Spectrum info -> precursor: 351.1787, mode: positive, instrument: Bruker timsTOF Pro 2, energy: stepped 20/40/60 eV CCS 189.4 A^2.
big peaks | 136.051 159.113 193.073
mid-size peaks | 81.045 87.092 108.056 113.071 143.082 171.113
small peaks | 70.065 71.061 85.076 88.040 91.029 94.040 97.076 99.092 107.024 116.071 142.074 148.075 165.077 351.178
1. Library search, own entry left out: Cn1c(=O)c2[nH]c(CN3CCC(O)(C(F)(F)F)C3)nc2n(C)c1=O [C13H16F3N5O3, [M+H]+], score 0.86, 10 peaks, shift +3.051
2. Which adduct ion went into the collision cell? [M+H]+
3. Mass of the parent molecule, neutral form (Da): 350.1703
4. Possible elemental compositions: C9H24F2N6O6 (-3.2 ppm), C15H22N6O4 (+3.3 ppm), C14H26N2O8 (+7.2 ppm); 49 CHNOPSFCl formulas within 10 ppm
5. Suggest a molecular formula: C15H22N6O4
6. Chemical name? ethyl 4-[(1,3-dimethyl-2,6-dioxo-2,3,6,7-tetrahydro-1H-purin-8-yl)methyl]piperazine-1-carboxylate
7. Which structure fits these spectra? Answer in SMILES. CCOC(=O)N1CCN(Cc2nc3c([nH]2)c(=O)n(C)c(=O)n3C)CC1
